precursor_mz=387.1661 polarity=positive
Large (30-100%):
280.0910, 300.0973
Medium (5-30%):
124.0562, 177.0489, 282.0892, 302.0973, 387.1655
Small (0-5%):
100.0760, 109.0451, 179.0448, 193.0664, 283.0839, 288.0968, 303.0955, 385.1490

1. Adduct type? [M+H]+
2. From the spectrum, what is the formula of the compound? C20H23FN4OS
3. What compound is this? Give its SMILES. Cc1sc2nc(CN3CCOCC3)nc(NCc3ccccc3F)c2c1C
4. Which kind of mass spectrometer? Bruker timsTOF Pro 2
5. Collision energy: 40 eV
6. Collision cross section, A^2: 193.3
